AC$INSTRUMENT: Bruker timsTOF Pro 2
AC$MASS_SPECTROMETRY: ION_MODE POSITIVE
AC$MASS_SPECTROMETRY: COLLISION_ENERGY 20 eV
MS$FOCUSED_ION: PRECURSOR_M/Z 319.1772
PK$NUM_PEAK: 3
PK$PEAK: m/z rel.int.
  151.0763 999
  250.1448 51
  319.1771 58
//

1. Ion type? [M+H]+
2. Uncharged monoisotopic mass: 318.1692
3. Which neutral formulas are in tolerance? C16H22N4O3 (+2.3 ppm), C14H19FN8 (-5.5 ppm), C10H23N8O2P (+5.5 ppm), C13H26N4O3S (-8.3 ppm), C13H23F5N2O (-9.8 ppm); 24 CHNOPSFCl formulas within 10 ppm
4. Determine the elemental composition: C16H22N4O3
5. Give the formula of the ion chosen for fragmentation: C16H23N4O3+
6. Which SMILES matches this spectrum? c1(C)oc(C(C)C)cc1C(=O)N1CCOC(Cn2ccnn2)C1
